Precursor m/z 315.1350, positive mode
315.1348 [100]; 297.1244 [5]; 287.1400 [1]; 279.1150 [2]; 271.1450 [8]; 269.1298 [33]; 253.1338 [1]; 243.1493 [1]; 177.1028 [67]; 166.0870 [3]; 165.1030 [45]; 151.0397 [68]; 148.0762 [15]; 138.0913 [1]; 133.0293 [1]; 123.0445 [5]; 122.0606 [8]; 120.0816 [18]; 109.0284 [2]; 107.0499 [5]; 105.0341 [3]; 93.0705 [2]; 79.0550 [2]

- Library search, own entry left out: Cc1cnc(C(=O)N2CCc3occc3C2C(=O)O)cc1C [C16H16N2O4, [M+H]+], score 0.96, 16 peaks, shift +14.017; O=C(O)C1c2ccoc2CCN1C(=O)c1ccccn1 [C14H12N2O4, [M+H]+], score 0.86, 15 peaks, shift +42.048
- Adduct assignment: [M+H]+
- What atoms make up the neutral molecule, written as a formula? C17H18N2O4
- Annotated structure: CC(C)c1cccc(C(=O)N2CCc3occc3C2C(=O)O)n1
- What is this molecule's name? 5-[6-(propan-2-yl)pyridine-2-carbonyl]-4H,5H,6H,7H-furo[3,2-c]pyridine-4-carboxylic acid
- Which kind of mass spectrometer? Bruker timsTOF Pro 2
- Energy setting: 20 eV
